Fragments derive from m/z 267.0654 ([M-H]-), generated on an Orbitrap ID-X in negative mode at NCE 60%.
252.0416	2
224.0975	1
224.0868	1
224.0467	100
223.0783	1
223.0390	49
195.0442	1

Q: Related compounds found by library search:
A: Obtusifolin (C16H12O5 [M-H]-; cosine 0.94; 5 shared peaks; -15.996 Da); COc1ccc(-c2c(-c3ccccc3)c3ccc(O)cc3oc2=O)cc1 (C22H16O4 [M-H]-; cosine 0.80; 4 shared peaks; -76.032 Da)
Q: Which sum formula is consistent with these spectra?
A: C16H12O4
Q: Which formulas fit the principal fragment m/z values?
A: 223.0390 C14H7O3-
Q: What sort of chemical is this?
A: Anthracenes
Q: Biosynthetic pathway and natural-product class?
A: Polyketides; Polycyclic aromatic polyketides; Anthraquinones and anthrones
Q: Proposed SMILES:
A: COc1c(C)c(O)cc2c1C(=O)c1ccccc1C2=O
Q: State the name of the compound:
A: Rubiadin 1-methyl ether
Q: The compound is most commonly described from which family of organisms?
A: Rubiaceae
